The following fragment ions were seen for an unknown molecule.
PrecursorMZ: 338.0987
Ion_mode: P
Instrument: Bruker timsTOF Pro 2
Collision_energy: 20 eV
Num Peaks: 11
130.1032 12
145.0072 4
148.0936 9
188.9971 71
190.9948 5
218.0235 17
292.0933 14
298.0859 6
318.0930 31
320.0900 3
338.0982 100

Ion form [M+H]+; neutral M computed as 338.0987 - 1.0073 = 337.0914.
We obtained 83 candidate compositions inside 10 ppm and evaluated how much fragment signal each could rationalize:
C12H17F2N3O4S +1.9 ppm, 97%
C13H13F2N7S -2.1 ppm, 96%
C10H19F3NO6P +3.6 ppm, 97%
C7H18ClF2N7O2S +4.4 ppm, 95%
Same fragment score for C12H17F2N3O4S and C10H19F3NO6P; reported formula C12H17F2N3O4S (error +1.9 ppm, RDBE 5).
Working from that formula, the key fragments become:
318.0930 C12H17FN3O4S+, loss of hydrogen fluoride (FH)
292.0933 C11H16F2N3O2S+, loss of formic acid (or H2O + CO) (CH2O2)
218.0235 C6H8N3O4S+, loss of C6H10F2
188.9971 C5H5N2O4S+, loss of C7H13F2N
130.1032 C7H13FN+, loss of C5H5FN2O4S
Output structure CC1CN(S(=O)(=O)c2cnn(CC(=O)O)c2)CC(C)C1(F)F, formula C12H17F2N3O4S.
